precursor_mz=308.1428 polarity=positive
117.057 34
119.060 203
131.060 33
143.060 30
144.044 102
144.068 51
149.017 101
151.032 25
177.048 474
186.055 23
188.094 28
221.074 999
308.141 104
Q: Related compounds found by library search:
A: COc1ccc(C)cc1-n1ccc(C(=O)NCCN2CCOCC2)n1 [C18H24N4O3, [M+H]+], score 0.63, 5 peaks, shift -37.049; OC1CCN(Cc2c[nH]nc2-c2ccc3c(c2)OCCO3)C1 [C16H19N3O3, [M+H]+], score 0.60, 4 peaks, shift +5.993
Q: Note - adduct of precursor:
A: [M+H]+
Q: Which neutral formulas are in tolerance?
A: C15H21N3O2S (+0.2 ppm), C14H23ClFNO3 (+1.5 ppm), C8H21N9S2 (-2.0 ppm), C12H19F2N3O4 (+3.8 ppm); 13 CHNOPSFCl formulas within 5 ppm
Q: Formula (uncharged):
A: C15H21N3O2S
Q: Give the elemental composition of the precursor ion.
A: C15H22N3O2S+
Q: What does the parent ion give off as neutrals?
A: C4H9NO (morpholine) to 221.074
Q: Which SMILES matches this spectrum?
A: N(C(=S)NC(=O)CCC)c1ccccc1N1CCOCC1
Q: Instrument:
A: Orbitrap ID-X
Q: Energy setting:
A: merged NCE 20/30/60
